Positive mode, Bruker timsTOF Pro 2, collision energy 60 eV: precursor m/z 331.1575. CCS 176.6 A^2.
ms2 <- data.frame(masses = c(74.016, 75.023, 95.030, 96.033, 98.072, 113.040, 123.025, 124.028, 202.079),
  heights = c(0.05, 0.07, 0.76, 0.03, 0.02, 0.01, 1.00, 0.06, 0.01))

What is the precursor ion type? [M+H]+. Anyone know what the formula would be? C17H19FN4O2. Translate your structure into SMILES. Cn1ccc(NC(=O)C2CCCN(C(=O)c3ccc(F)cc3)C2)n1. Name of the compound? 1-(4-fluorobenzoyl)-N-(1-methyl-1H-pyrazol-3-yl)piperidine-3-carboxamide.
